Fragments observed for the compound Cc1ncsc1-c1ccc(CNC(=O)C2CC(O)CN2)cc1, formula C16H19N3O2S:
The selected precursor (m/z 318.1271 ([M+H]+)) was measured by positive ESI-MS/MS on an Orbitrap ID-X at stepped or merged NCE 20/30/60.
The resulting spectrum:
{"mz_array": [188.053, 86.060, 318.127, 68.049, 205.079, 128.062, 58.065, 161.041],
 "intensity_array": [100, 40, 37, 19, 11, 5, 4, 4]}
